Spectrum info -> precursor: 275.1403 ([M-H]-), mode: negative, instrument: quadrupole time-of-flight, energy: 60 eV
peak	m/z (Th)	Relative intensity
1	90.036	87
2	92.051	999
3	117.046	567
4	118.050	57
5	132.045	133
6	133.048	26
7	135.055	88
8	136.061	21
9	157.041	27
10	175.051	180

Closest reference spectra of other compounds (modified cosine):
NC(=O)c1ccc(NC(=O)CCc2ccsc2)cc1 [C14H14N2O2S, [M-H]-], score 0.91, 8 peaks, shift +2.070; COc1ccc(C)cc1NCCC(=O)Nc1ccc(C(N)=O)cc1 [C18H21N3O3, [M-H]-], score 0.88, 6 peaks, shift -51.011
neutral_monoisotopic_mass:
276.1474
Formulas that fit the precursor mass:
C15H20N2O3 (+0.7 ppm), C12H21FN2O4 (-3.5 ppm), C9H21N6O2P (+4.4 ppm), C10H20F4N2O2 (+5.4 ppm), C14H25ClO3 (-6.0 ppm); 14 CHNOPSFCl formulas within 10 ppm
Which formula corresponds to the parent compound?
C15H20N2O3
Product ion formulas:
175.051 C9H7N2O2-; 117.046 C7H5N2-; 92.051 C6H6N-
Inferred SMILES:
NC(=O)c1ccc(NC(=O)CCC2CCCCO2)cc1
